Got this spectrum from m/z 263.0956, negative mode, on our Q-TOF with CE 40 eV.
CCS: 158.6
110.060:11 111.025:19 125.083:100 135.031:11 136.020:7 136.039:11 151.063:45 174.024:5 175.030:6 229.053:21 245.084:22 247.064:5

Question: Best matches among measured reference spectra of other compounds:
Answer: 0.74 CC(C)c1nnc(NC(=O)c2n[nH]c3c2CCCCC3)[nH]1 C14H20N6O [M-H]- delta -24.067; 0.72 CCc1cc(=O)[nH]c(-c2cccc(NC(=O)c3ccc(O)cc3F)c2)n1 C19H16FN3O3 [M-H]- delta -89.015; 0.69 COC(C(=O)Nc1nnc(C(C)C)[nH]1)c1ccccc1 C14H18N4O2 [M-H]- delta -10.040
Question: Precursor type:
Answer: [M-H]-
Question: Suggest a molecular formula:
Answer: C12H13FN4O2
Question: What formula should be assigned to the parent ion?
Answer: C12H12FN4O2-
Question: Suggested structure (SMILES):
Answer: c1(NC(=O)c2cc(F)ccc2O)nnc(C(C)C)[nH]1
